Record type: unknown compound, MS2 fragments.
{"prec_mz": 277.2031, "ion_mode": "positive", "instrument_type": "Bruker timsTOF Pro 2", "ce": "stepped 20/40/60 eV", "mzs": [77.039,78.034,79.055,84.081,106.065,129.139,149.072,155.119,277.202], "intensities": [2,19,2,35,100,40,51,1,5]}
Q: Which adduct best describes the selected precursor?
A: [M+H]+
Q: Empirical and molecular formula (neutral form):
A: C15H24N4O
Q: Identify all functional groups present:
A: tertiary amine; urea; pyridine; piperidine
Q: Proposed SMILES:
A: CC(NC(=O)N1CCCC(N(C)C)C1)c1ccccn1
